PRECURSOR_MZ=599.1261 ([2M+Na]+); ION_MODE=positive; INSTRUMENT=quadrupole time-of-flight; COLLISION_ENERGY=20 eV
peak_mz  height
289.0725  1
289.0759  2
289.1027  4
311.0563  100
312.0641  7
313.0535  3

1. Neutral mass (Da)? 288.0681
2. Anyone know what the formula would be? C13H12N4O2S
